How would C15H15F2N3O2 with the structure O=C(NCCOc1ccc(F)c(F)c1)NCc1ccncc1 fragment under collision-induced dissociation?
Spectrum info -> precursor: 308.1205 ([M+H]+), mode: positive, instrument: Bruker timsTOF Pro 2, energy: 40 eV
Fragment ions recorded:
{"peaks": [[80.0498, 7], [92.0495, 2], [93.0576, 18], [107.0608, 22], [135.0557, 100]]}
